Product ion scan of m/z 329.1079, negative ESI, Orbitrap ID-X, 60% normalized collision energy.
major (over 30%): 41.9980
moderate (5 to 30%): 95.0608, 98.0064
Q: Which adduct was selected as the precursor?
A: [M-H]-
Q: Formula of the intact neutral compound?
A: C16H18N4O2S
Q: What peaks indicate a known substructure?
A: 41.9980 = cyanate
Q: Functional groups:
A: urea, furan, thiophene, pyrazole
Q: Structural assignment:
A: Cc1cc(C)n(C(CNC(=O)Nc2cccs2)c2ccco2)n1
